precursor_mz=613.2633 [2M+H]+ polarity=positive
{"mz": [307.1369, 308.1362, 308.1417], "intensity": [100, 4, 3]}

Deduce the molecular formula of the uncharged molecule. C15H16F2N4O
Elemental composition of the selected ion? C30H33F4N8O2+
Top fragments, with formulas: 307.1369 C15H17F2N4O+
Instrument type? Bruker timsTOF Pro 2
Collision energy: 40 eV
CCS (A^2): 258.1
